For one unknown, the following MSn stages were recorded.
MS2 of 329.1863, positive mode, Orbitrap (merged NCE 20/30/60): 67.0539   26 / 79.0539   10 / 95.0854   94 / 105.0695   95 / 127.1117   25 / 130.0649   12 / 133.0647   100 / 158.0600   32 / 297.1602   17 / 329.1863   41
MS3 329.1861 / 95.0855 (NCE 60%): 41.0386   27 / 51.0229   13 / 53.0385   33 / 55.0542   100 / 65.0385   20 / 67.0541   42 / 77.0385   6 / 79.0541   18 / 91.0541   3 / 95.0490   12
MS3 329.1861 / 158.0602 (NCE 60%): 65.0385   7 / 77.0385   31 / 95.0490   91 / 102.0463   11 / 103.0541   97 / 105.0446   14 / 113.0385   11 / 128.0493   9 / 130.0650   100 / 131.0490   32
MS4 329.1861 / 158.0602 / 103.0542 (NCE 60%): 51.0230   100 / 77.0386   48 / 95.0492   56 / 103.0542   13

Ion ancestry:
C19H25N2O3+, minus C12H14N2O3 gives C7H11+
C19H25N2O3+, minus C9H17NO2 gives C10H8NO+, minus C2HNO gives C8H7+
{"adduct": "[M+H]+", "formula": "C19H24N2O3", "smiles": "COCCC1(c2nc(C3CCOc4ccccc43)no2)CCCC1"}
